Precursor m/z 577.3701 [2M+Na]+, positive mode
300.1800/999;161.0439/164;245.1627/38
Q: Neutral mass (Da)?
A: 277.1903
Q: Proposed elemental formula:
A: C14H23N5O
Q: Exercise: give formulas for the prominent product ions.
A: 300.1800 C14H23N5NaO+, 161.0439 C5H6N4NaO+
Q: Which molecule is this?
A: N-(1-ethyl-1H-1,2,3-triazol-4-yl)-9-methyl-6-azaspiro[3.5]nonane-6-carboxamide
Q: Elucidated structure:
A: CCn1cc(NC(=O)N2CCC(C)C3(CCC3)C2)nn1
Q: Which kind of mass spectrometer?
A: Bruker timsTOF Pro 2
Q: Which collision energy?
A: 20/40/60 eV combined
Q: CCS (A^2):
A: 252.3
